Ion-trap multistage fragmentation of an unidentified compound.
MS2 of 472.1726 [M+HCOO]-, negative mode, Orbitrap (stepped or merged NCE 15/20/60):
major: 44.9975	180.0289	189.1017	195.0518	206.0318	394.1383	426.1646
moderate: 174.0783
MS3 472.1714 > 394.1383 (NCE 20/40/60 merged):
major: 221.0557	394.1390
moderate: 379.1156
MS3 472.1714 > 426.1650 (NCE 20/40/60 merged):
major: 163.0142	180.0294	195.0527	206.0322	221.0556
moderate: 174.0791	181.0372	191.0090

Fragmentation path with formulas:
C23H26N3O8- -(CH2O2)-> C22H24N3O6-
FORMULA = C22H25N3O6
SMILES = COC(=O)c1cc(OC)c(OC)cc1NC(=O)NCCc1c[nH]c2ccc(OC)cc12
